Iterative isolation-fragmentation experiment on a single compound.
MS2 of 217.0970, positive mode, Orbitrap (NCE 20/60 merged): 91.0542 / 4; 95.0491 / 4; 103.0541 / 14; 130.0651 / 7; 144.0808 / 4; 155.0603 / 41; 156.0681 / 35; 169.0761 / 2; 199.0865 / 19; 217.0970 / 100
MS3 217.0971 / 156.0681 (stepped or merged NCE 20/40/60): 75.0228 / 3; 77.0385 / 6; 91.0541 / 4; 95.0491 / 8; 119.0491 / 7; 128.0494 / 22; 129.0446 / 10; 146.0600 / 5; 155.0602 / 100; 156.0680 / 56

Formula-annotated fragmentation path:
C12H13N2O2+, minus C2H5O2 gives C10H8N2+
adduct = [M+H]+
formula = C12H12N2O2
smiles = Cc1ccc(-n2nc(C(=O)O)cc2C)cc1
